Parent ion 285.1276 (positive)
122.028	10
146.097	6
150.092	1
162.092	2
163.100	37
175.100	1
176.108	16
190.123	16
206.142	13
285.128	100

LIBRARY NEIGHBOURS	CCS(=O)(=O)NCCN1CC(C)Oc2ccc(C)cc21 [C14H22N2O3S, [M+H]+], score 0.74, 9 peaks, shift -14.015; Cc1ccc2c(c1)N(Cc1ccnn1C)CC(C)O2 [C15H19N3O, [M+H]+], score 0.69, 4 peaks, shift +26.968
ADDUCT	[M+H]+
CANDIDATE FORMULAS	C13H17F5O (+1.3 ppm), C13H20N2O3S (+3.0 ppm), C14H21O4P (+9.1 ppm), C8H18F2N6OS (-9.7 ppm); 30 CHNOPSFCl formulas within 10 ppm
FORMULA	C13H20N2O3S
SMILES	Cc1ccc2c(c1)OC(C)CN2CCNS(C)(=O)=O
INSTRUMENT	Bruker timsTOF Pro 2
COLLISION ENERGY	20 eV
CCS	163.1
